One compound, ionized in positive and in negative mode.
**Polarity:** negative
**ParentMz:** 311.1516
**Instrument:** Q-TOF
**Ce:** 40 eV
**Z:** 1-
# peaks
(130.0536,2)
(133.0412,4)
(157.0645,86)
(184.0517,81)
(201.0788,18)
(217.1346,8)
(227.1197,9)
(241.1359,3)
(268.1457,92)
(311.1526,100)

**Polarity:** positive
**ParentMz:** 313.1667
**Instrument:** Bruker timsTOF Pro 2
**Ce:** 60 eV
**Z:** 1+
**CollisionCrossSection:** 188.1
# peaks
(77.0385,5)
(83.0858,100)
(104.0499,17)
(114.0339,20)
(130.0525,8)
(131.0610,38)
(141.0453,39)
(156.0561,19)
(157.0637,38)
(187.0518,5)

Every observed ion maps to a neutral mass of 312.1589 from 311.1516 as [M-H]-, 312.1594 from 313.1667 as [M+H]+.
{"formula": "C17H20N4O2", "fragments": "from the [M-H]- precursor, 268.1457 C16H18N3O-, 201.0788 C10H9N4O-, 184.0517 C10H6N3O-, 157.0645 C11H9O-", "smiles": "CC1(C(=O)Nc2ccc(-n3ccc(C(N)=O)n3)cc2)CCCC1", "name": "1-[4-(1-methylcyclopentaneamido)phenyl]-1H-pyrazole-3-carboxamide"}
